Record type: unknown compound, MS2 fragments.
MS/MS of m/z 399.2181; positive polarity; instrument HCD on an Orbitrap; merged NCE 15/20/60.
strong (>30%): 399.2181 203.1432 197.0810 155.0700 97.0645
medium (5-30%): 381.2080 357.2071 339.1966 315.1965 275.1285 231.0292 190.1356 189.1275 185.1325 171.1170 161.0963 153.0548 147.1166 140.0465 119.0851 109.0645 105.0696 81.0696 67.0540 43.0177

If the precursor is [M+H-2H2O]+, then M = 399.2181 + 35.0139 = 434.2320 Da.
Mass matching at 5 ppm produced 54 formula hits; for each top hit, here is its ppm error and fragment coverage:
C21H35FO8 +0.8 ppm, 96%
C15H28F2N10O3 +1.3 ppm, 85%
C12H29F3N10O4 -1.3 ppm, 80%
C17H34N6O5S +1.9 ppm, 100%
C24H34O7 +3.5 ppm, 100%
Parsimony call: C24H34O7 (+3.5 ppm, RDBE 8) beats C17H34N6O5S, which covers the fragments equally but needs more heteroatom kinds.
Fragment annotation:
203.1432 C14H19O+, loss of C10H12O4
197.0810 C10H13O4+, loss of C14H18O
189.1275 C13H17O+, loss of C11H14O4
155.0700 C8H11O3+, loss of C16H20O2
97.0645 C6H9O+, loss of C18H22O4
The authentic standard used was Verrucosidinol, C24H34O7, SMILES o1c(C(C)(O)C(O)C(C)=CC(C)=CC2(C)OC(C)C3(C)OC23)c(C)c(OC)c(C)c1=O.
